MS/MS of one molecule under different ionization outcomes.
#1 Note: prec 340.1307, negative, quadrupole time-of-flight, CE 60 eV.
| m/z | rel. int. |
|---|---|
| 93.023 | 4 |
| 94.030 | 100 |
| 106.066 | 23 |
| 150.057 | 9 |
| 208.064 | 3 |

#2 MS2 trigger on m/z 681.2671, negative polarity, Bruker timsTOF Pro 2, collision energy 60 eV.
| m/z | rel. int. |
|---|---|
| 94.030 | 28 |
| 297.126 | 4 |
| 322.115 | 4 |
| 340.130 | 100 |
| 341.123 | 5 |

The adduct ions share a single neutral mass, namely 341.1380 from 340.1307 as [M-H]-, 341.1372 from 681.2671 as [2M-H]-.
1. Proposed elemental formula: C18H19N3O4
2. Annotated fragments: from the [2M-H]- precursor, 340.130 C18H18N3O4-; 297.126 C17H17N2O3-; 94.030 C5H4NO-
3. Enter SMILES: Cc1c(NC(=O)c2ccc(O)nc2)cccc1C(=O)N1CCOCC1
4. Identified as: 6-hydroxy-N-[2-methyl-3-(morpholine-4-carbonyl)phenyl]pyridine-3-carboxamide
